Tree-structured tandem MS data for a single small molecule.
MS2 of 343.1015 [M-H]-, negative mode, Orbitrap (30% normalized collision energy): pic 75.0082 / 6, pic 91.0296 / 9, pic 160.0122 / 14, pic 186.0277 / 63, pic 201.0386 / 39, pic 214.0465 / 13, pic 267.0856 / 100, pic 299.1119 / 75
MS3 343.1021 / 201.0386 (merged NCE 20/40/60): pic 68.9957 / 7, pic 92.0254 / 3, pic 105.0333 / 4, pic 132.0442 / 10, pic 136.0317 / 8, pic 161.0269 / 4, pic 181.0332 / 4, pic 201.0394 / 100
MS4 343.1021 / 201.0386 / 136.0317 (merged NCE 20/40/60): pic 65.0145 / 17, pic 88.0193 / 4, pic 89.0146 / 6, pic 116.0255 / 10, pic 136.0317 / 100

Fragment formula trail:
C14H14F3N4O3-, minus C7H10O3 gives C7H4F3N4-
Formula: C14H15F3N4O3
Smiles: COCC1(C(=O)O)CCN(c2nccn3nc(C(F)(F)F)cc23)C1
